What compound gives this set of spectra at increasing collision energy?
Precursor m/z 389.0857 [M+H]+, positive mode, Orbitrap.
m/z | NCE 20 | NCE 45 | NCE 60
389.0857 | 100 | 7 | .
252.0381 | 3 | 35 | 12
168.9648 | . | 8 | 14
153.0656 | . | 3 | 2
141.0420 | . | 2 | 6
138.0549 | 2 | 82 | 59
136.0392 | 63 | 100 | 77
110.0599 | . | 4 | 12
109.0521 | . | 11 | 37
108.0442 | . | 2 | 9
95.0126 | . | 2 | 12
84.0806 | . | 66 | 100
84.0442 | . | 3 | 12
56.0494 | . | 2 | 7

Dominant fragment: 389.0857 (C19H22BrN2O2+) at low energy, 84.0806 (C5H10N+) at high energy.
1. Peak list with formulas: 252.0381 C12H15BrN+; 168.9648 C7H6Br+; 138.0549 C7H8NO2+; 136.0392 C7H6NO2+; 110.0599 C6H8NO+; 109.0521 C6H7NO+; 84.0806 C5H10N+; 84.0442 C4H6NO+
2. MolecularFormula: C19H21BrN2O2
3. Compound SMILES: O=C(c1ccc(=O)n(C)c1)N1CCCCC1Cc1ccccc1Br
